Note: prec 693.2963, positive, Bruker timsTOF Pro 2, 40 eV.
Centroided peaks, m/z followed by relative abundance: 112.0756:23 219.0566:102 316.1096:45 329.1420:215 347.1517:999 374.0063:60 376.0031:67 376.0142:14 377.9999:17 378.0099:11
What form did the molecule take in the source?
[2M+H]+
Monoisotopic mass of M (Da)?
346.1441
Any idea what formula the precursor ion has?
C34H39F2N8O6+
Determine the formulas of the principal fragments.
347.1517 C17H20FN4O3+, 316.1096 C16H15FN3O3+, 219.0566 C11H8FN2O2+
Fragment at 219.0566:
C11H8FN2O2+
Formula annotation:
C17H19FN4O3
What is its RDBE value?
10
Notes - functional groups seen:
amide; lactam; benzene ring; pyrazole; aryl fluoride
Any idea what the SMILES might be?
Cc1ccc(F)c(-n2cc(O)c(C(=O)NC3CCC(=O)N(C)C3)n2)c1
Compound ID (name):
1-(2-fluoro-5-methylphenyl)-4-hydroxy-N-(1-methyl-6-oxopiperidin-3-yl)-1H-pyrazole-3-carboxamide
